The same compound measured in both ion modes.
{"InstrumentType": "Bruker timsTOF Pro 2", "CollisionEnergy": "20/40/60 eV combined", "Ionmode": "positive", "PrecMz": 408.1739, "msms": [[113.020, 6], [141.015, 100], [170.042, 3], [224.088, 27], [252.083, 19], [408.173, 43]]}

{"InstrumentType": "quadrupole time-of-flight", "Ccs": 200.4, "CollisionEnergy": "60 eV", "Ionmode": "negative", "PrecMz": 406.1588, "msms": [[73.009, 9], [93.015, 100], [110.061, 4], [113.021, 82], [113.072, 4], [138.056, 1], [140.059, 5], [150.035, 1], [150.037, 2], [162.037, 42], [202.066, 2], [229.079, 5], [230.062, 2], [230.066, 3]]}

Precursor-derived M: 407.1666 from 408.1739 as [M+H]+; 407.1661 from 406.1588 as [M-H]-.
{"formula": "C20H23F2N3O4", "fragments": "from the [M+H]+ precursor, 252.083 C13H12F2NO2+; 224.088 C12H12F2NO+; 170.042 C8H6F2NO+; 141.015 C7H3F2O+; 113.020 C6H3F2+", "smiles": "C1CN(C(=O)c2ccc(F)cc2F)CCC1C(=O)NC1CC(=O)N(C(C)C)C1=O", "name": "1-(2,4-difluorobenzoyl)-N-[2,5-dioxo-1-(propan-2-yl)pyrrolidin-3-yl]piperidine-4-carboxamide"}
